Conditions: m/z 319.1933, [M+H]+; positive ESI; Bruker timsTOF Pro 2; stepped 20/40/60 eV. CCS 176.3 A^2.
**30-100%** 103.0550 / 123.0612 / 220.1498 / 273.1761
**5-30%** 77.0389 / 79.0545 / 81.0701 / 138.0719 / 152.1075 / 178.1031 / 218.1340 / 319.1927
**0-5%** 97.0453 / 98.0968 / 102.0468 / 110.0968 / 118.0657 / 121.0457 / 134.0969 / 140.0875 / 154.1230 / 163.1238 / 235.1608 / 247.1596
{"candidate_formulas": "C17H23FN4O (+1.4 ppm), C12H23F5N4 (+5.5 ppm), C17H26N4S (-5.6 ppm); 19 CHNOPSFCl formulas within 10 ppm", "formula": "C17H23FN4O", "fragments": "220.1498 C14H19FN+, 218.1340 C14H17FN+, 178.1031 C11H13FN+, 138.0719 C8H9FN+, 123.0612 C8H8F+, 81.0701 C6H9+, 79.0545 C6H7+, 77.0389 C6H5+", "smiles": "OCc1cn(C2CCCCC2NCCc2ccccc2F)nn1", "name": "{1-[(1R,2S)-2-{[2-(2-fluorophenyl)ethyl]amino}cyclohexyl]-1H-1,2,3-triazol-4-yl}methanol"}
